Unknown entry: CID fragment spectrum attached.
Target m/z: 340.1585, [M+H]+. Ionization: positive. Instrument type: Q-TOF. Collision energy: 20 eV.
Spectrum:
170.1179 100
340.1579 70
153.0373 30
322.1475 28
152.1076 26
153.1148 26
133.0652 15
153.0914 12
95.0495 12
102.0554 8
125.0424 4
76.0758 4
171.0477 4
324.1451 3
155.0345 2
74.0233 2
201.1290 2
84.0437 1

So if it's [M+H]+, the molecule itself is 340.1585 - 1.0073 = 339.1512 Da.
We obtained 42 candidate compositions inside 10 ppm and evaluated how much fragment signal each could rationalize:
C15H19F2N5O2 +1.6 ppm, 86%
C17H25NO4S +2.3 ppm, 99%
C11H26N5O3PS +5.4 ppm, 93%
C10H22FN7O3S +6.9 ppm, 94%
C15H24F3NO2S +9.5 ppm, 93%
C17H25NO4S explains the most fragment signal, so it is taken as the formula (+2.3 ppm, 6 rings plus double bonds).
Annotated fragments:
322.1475 C17H24NO3S+, loss of water (H2O)
170.1179 C9H16NO2+, loss of C8H10O2S
153.1148 C9H15NO+, loss of C8H11O3S
153.0914 C9H13O2+, loss of C8H13NO2S
153.0373 C8H9OS+, loss of C9H17NO3
152.1076 C9H14NO+, loss of C8H12O3S
133.0652 C9H9O+, loss of C8H17NO3S
102.0554 C4H8NO2+, loss of C13H18O2S
95.0495 C6H7O+, loss of C11H19NO3S
Assign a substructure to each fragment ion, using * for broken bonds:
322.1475 *CCCNC(=O)C1(S(=O)(=O)c2cc(C)ccc2C)CCCC1
170.1179 *C1(C(=O)NCCCO)CCCC1
153.1148 *CCCNC(=O)C1(*)CCCC1
152.1076 *CCCNC(=O)C1(*)CCCC1
Identification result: 1-(2,5-dimethylbenzenesulfonyl)-N-(3-hydroxypropyl)cyclopentane-1-carboxamide (C17H25NO4S) with SMILES Cc1ccc(C)c(S(=O)(=O)C2(C(=O)NCCCO)CCCC2)c1.
